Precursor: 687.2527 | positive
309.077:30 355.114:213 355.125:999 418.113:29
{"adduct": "[2M+Na]+", "formula": "C16H20N4O2S", "instrument": "Bruker timsTOF Pro 2", "collision_energy": "20/40 eV combined"}
